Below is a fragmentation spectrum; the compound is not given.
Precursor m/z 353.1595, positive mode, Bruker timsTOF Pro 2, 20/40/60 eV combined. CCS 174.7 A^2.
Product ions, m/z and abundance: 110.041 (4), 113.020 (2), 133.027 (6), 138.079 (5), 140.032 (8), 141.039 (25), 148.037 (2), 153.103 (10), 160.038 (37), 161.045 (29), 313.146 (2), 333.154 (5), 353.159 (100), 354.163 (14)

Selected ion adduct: [M+H]+. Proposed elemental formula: C17H19F3N4O. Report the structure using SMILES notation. CC(C)(C)c1nn(Cc2cccnc2C(F)(F)F)c(O)c1CCC#N.
